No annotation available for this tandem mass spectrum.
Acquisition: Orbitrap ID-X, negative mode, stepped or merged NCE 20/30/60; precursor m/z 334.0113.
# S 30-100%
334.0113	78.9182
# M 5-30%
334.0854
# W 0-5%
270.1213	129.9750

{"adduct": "[M-H]-", "neutral_mass": "335.0191", "precursor_ion": "C12H17BrNO3S-", "fragments": "78.9182 Br-", "diagnostic_ions": "78.9182 = bromide", "formula": "C12H18BrNO3S", "smiles": "CCCCNS(=O)(=O)c1ccc(Br)c(OCC)c1"}
